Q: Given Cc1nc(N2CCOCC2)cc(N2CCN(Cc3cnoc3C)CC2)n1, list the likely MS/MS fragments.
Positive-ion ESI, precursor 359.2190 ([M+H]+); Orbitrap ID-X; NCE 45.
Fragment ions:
54.0338 | 105 (C3H4N+); 70.0651 | 37 (C4H8N+); 82.0651 | 21 (C5H8N+); 96.0444 | 148 (C5H6NO+); 177.1137 | 26 (C9H13N4+); 194.1165 | 31; 195.1243 | 165 (C9H15N4O+); 207.1243 | 112 (C10H15N4O+); 208.1321 | 32; 219.1242 | 29 (C11H15N4O+); 221.1399 | 1000 (C11H17N4O+); 247.1555 | 127 (C13H19N4O+); 262.1663 | 63 (C13H20N5O+); 264.1821 | 281 (C13H22N5O+); 276.1825 | 37 (C14H22N5O+); 359.2192 | 66 (C18H27N6O2+)
